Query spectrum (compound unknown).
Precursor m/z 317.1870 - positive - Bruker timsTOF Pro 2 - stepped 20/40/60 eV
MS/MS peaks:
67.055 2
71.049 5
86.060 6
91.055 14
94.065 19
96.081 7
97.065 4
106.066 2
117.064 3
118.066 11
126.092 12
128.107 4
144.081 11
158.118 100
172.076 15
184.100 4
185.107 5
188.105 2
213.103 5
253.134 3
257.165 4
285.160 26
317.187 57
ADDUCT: [M+H]+
FORMULA: C18H24N2O3
SMILES: c1cc(-c2cc(CN3CC(OC)CC3COC)on2)ccc1C
